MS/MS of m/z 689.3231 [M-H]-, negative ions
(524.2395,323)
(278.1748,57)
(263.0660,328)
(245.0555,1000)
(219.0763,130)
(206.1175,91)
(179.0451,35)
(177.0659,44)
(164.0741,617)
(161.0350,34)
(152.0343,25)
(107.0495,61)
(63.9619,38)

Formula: C34H50N4O9S
Fragments: 524.2395 C28H34N3O7-; 63.9619 O2S-
Class: Phenylpropanoids and polyketides > Macrolide lactams
Smiles: CCN(CC)CCS(=O)(=O)C1CCN2C(=O)c3coc(n3)CC(=O)CC(O)C=C(C)C=CCNC(=O)C=CC(C)C(C(C)C)OC(=O)C12
Name: Dalfopristin
Instrument: Orbitrap ID-X
Collision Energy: NCE 20%
